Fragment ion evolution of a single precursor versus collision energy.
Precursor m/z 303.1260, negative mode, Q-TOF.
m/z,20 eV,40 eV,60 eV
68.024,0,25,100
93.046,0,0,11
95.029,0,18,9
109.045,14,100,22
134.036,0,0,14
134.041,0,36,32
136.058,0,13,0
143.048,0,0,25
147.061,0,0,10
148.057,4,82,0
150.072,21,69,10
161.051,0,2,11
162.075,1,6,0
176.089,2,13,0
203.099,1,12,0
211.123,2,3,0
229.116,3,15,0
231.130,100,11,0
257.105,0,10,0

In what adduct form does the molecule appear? [M-H]-. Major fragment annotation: 176.089 C11H11FN-; 150.072 C9H9FN-; 148.057 C9H7FN-; 136.058 C8H7FN-; 134.041 C8H5FN-; 109.045 C7H6F-; 95.029 C6H4F-; 93.046 C5H5N2-. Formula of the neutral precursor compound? C15H17FN4O2. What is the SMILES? O=C(O)C(c1ccc(F)cc1)N1CCCC(n2ccnn2)C1.
